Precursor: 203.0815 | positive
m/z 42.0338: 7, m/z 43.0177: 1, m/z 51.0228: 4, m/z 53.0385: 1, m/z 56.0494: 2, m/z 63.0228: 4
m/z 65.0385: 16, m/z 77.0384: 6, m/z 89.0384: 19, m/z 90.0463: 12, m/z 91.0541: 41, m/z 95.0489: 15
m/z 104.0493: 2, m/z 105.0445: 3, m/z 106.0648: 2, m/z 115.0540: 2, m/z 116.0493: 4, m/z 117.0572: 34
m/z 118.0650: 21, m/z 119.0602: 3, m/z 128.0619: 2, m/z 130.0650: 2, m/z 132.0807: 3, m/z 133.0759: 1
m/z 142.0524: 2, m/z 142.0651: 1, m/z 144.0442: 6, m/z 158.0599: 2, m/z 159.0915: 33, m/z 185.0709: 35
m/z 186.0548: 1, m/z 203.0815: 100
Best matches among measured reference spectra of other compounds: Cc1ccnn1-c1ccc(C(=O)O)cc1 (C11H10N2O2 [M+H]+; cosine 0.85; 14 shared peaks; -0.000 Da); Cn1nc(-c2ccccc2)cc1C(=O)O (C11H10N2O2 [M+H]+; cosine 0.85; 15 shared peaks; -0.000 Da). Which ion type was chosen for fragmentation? [M+H]+. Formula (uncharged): C11H10N2O2. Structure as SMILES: Cc1nn(-c2ccccc2)cc1C(=O)O. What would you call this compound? 3-methyl-1-phenyl-1H-pyrazole-4-carboxylic acid. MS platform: Orbitrap ID-X, MSn scans merged into one pseudo-MS2. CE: NCE 20/40/45/60 merged.
